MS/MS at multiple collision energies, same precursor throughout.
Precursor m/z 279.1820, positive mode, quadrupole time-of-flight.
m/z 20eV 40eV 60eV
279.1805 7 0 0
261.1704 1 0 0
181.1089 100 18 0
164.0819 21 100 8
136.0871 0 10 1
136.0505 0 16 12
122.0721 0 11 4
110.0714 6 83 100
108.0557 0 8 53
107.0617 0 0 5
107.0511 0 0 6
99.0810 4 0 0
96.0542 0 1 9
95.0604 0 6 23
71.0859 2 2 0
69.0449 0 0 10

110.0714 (C5H8N3+) becomes the base peak at high energy, while 181.1089 (C8H13N4O+) holds that role at low energy.
The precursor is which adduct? [M+H]+. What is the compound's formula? C14H22N4O2. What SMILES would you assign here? Cn1cc(N2CCC(NC(=O)CC(C)(C)C)C2=O)cn1.
